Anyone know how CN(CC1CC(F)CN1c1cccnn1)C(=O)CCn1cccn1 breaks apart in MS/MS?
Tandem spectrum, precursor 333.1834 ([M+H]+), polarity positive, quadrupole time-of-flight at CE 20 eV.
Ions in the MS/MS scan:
123.0559  32% (C6H7N2O+)
150.0920  2% (C9H12NO+)
180.0939  3% (C9H11FN3+)
211.1360  6% (C10H16FN4+)
245.1402  7% (C13H17N4O+)
265.1470  100% (C13H18FN4O+)
333.1841  21% (C16H22FN6O+)
